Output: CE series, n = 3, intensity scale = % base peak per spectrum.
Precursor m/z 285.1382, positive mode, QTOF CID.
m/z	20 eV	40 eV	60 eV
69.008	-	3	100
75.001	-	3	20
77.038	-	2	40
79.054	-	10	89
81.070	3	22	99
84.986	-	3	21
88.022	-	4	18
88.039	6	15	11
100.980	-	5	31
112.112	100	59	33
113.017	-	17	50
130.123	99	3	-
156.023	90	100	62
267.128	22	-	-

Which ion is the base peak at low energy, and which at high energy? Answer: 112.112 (C7H14N+) and 69.008 (C2HN2O+), respectively.
ADDUCT: [M+H]+
FRAGMENTS: 267.128 C12H19N4OS+; 156.023 C5H6N3OS+; 130.123 C7H16NO+; 113.017 C4H5N2S+; 112.112 C7H14N+; 84.986 C2HN2S+; 81.070 C6H9+; 79.054 C6H7+
FORMULA: C12H20N4O2S
SMILES: CCc1nnc(NC(=O)N(C)CC2(O)CCCC2)s1
NAME: 3-(5-ethyl-1,3,4-thiadiazol-2-yl)-1-[(1-hydroxycyclopentyl)methyl]-1-methylurea
